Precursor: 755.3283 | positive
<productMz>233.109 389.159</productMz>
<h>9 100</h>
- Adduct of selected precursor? [2M+Na]+
- Provide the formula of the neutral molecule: C20H22N4O3
- Interpreted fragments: 389.159 C20H22N4NaO3+
- What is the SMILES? COc1ccc(C2CCCN2C(=O)Cn2nnc3ccccc32)c(OC)c1
- MS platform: Bruker timsTOF Pro 2
- Collision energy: 60 eV
- Collision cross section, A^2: 267.9
